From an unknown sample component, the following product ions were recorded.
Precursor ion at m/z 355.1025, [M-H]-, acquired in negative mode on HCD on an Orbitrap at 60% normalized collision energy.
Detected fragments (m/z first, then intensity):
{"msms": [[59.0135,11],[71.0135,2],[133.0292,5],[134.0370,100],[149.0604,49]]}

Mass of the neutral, [M-H]- basis: 355.1025 + 1.0073 = 356.1098 Da
5 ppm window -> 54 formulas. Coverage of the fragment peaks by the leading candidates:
C15H15F3N4O3 +0.4 ppm, 100%
C13H12N10O3 +1.1 ppm, 100%
C16H20O9 -2.7 ppm, 100%
Equal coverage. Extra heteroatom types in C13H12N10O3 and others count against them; C16H20O9 stands (-2.7 ppm, RDBE 7).
Top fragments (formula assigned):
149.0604 C9H9O2-, loss of C7H10O7
134.0370 C8H6O2-, loss of C8H13O7
133.0292 C8H5O2-, loss of C8H14O7
59.0135 C2H3O2-, loss of C14H16O7; acetate or sugar cross-ring ion
Substructure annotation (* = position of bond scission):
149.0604 *C=Cc1ccc(OC)cc1O*
Structure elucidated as O(C)c1ccc(C=CC(=O)O)c(OC2OC(CO)C(O)C(O)C2O)c1; its formula is C16H20O9.
Ontology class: Carbohydrates and carbohydrate conjugates
